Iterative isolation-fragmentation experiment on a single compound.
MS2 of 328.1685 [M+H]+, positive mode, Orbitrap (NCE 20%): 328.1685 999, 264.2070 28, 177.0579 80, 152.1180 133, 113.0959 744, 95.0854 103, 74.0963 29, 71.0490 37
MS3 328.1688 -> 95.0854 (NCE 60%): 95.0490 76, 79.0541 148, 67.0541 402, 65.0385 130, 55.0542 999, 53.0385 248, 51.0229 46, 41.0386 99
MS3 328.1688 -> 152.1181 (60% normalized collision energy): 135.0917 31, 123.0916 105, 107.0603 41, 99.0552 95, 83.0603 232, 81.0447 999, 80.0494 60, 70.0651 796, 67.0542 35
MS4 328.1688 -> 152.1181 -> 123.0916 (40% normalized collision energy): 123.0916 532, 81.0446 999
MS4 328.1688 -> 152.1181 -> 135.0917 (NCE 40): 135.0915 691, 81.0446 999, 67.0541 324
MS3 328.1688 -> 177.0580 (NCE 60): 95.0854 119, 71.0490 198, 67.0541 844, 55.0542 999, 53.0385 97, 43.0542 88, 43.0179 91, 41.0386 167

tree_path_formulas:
C15H26N3O3S+ -(C8H15N3O3S)-> C7H11+
C15H26N3O3S+ -(C7H12O3S)-> C8H14N3+ -(CH3N)-> C7H11N2+
C15H26N3O3S+ -(C7H12O3S)-> C8H14N3+ -(H3N)-> C8H11N2+
C15H26N3O3S+ -(C8H13N3)-> C7H13O3S+
Formula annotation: C15H25N3O3S. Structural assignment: O=S(=O)(CCC1CCCOC1)N1CCCC(c2ccn[nH]2)C1.
